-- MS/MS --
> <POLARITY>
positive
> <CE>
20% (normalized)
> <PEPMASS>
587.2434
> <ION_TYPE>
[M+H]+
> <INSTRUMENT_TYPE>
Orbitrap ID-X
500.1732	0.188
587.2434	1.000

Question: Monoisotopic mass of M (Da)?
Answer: 586.2340
Question: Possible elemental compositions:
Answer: C34H33F3N4S (-2.9 ppm), C28H32F6N4O3 (-3.0 ppm), C31H31FN6O5 (+3.6 ppm), C27H36F2N2O10 (+4.0 ppm), C21H43ClF3N4O5PS (+4.9 ppm); 303 CHNOPSFCl formulas within 5 ppm
Question: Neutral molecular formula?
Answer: C31H31FN6O5
Question: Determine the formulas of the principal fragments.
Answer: 500.1732 C27H23FN5O4+
Question: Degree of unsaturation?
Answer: 19
Question: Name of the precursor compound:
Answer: Tyrosine kinase inhibitor
Question: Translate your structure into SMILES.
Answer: O1CCN(CCNC(=O)c2cc3c(Oc4ccc(NC(=O)C5(C(=O)Nc6ccc(F)cc6)CC5)cc4)ccnc3[nH]2)CC1
